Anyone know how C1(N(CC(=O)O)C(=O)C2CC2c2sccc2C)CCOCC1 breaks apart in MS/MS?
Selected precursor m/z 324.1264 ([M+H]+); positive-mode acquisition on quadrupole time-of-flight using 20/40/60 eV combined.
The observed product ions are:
77.039	4
91.055	5
93.070	3
97.011	14	C5H5S+
103.054	11
104.062	6
122.019	5	C7H6S+
131.050	15
132.057	10
135.027	5	C8H7S+
137.042	31	C8H9S+
147.027	3	C9H7S+
150.014	15	C8H6OS+
160.097	5	C7H14NO3+
165.037	100	C9H9OS+
167.035	6	C8H7O4+
CCS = 173.2
